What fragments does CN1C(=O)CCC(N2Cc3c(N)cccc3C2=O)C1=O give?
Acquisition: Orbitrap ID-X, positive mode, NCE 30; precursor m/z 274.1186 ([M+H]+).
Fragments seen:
98.0599 / 1.00 (C5H8NO+), 149.0709 / 0.34 (C8H9N2O+), 187.0867 / 0.05 (C11H11N2O+)
